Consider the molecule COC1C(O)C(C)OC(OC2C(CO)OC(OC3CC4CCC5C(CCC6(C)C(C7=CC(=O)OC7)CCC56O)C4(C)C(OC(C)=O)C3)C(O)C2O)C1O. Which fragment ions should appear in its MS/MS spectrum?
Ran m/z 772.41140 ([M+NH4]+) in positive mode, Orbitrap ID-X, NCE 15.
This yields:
>30%:
355.22669 [C23H31O3+]	373.23721 [C23H33O4+]	433.25823 [C25H37O6+]
5-30%:
143.07019 [C7H11O3+]	161.08068 [C7H13O4+]	337.21594 [C23H29O2+]
<5%:
87.04382 [C4H7O2+]	129.05427 [C6H9O3+]	415.24802 [C25H35O5+]
